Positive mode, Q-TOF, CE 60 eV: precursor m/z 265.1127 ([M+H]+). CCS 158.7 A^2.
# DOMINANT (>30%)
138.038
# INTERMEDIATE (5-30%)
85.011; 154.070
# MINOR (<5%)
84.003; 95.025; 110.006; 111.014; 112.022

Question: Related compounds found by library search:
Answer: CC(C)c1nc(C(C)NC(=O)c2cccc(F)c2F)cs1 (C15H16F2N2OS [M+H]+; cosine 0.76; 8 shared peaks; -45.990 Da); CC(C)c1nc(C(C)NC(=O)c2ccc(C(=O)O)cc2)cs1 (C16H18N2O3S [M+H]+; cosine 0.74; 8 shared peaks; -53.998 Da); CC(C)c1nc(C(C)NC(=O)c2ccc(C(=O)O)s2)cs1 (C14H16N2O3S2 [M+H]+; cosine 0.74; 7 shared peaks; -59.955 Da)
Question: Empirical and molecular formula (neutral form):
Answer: C12H16N4OS
Question: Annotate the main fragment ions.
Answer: 154.070 C8H12NS+; 138.038 C7H8NS+; 95.025 C4H3N2O+
Question: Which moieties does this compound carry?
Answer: amide; pyrazole; thiazole
Question: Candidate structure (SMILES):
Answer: O=C(NC(C)c1csc(C(C)C)n1)c1cc[nH]n1
Question: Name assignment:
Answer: N-{1-[2-(propan-2-yl)-1,3-thiazol-4-yl]ethyl}-1H-pyrazole-3-carboxamide
